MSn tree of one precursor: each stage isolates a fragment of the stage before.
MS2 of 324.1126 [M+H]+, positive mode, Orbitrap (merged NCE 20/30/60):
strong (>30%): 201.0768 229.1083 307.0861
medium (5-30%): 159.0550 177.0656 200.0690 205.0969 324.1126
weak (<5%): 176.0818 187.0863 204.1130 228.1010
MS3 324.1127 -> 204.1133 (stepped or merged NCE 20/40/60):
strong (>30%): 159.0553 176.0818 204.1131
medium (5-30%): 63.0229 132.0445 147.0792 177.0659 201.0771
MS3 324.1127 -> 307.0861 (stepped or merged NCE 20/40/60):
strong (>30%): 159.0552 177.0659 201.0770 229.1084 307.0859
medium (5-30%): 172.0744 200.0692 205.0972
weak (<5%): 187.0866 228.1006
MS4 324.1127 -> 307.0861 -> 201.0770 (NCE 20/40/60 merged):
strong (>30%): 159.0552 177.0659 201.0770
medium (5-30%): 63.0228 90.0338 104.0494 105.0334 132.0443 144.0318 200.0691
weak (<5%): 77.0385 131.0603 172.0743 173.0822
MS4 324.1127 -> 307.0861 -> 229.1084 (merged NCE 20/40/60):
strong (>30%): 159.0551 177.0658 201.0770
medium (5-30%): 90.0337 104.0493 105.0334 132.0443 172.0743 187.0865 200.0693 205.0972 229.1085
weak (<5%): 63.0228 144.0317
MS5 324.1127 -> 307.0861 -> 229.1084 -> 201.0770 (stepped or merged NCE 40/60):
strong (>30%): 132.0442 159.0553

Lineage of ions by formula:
C13H18N5O3S+ -(C2H4N2O2S)-> C11H14N3O+
C13H18N5O3S+ -(H3N)-> C13H15N4O3S+ -(C3H6O2S)-> C10H9N4O+
C13H18N5O3S+ -(H3N)-> C13H15N4O3S+ -(CH2O2S)-> C12H13N4O+ -(C2H4)-> C10H9N4O+
1. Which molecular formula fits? C13H17N5O3S
2. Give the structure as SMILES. CCOc1ccc2nc(NC(N)=NS(C)(=O)=O)nc(C)c2c1
3. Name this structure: N-{amino[(6-ethoxy-4-methyl-2-quinazolinyl)amino]methylene}methanesulfonamide
